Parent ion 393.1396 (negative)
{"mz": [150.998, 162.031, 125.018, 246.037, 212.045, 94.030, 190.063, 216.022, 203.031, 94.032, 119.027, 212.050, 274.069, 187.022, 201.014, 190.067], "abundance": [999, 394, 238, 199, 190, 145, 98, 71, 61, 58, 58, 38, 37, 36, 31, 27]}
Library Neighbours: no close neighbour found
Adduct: [M-H]-
Neutral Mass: 394.1463
Candidate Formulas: C15H27ClF4N2OS (0.0 ppm), C21H22N4O2S (+1.3 ppm), C15H25Cl2FN6O (+4.5 ppm); 142 CHNOPSFCl formulas within 10 ppm
Formula: C21H22N4O2S
Fragments: 201.014 C10H5N2OS-, 150.998 C6H3N2OS-, 125.018 C5H5N2S-, 94.030 C5H4NO-
Groups: amide; tertiary amine; benzene ring; pyridine; thiazole
Smiles: CCOc1ccc(C(=O)Nc2nc3c(s2)CN(Cc2ccccc2)CC3)cn1
Name: N-{5-benzyl-4H,5H,6H,7H-[1,3]thiazolo[5,4-c]pyridin-2-yl}-6-ethoxypyridine-3-carboxamide
Instrument: Bruker timsTOF Pro 2
Collision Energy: 60 eV
Ccs: 210.7
